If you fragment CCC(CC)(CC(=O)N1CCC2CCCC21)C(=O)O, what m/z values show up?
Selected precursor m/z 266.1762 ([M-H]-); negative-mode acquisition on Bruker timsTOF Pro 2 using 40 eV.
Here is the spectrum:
{"peakList": [[109.066,56,"C7H9O-"],[111.082,1000,"C7H11O-"],[126.032,267,"C6H6O3-"],[154.086,24,"C8H12NO2-"],[155.072,183,"C8H11O3-"],[222.184,83,"C14H24NO-"],[266.176,92,"C15H24NO3-"]]}
